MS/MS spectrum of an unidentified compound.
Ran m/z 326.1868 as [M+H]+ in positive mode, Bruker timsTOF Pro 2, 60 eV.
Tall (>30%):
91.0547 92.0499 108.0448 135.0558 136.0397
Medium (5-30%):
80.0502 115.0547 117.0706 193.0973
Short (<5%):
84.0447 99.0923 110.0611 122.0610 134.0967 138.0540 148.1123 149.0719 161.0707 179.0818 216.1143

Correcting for [M+H]+, the parent compound comes out at 326.1868 - 1.0073 = 325.1795 Da.
27 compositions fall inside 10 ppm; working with C19H23N3O2 (+1.5 ppm; RDBE 10).
Which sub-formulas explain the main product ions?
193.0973 C10H13N2O2+, loss of C9H11N
136.0397 C7H6NO2+, loss of C12H18N2
135.0558 C7H7N2O+, loss of C12H17NO
117.0706 C9H9+, loss of C10H15N3O2
115.0547 C9H7+, loss of C10H17N3O2
108.0448 C6H6NO+, loss of C13H18N2O
92.0499 C6H6N+, loss of C13H18N2O2
91.0547 C7H7+, loss of C12H17N3O2; benzyl/tropylium
80.0502 C5H6N+, loss of C14H18N2O2
Annotated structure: 3-(3-benzyl-4-methylpiperazine-1-carbonyl)-5-methylpyridin-4-ol (C19H23N3O2), Cc1cncc(C(=O)N2CCN(C)C(Cc3ccccc3)C2)c1O
The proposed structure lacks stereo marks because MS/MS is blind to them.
